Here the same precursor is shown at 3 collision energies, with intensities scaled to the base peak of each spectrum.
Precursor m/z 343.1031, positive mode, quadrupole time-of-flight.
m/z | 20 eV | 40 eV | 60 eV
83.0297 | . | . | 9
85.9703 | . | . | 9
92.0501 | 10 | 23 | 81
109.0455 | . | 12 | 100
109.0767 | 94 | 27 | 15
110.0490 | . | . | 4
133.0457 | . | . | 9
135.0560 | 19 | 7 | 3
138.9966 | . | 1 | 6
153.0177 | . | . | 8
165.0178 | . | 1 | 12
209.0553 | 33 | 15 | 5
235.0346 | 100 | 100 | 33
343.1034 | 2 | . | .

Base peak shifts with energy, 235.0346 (C11H8FN2OS+) first, then 109.0455 (C7H6F+) at the top of the ramp.
Adduct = [M+H]+
Formula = C17H15FN4OS
Smiles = O=C(NCc1ccccn1)Nc1ncc(Cc2cccc(F)c2)s1
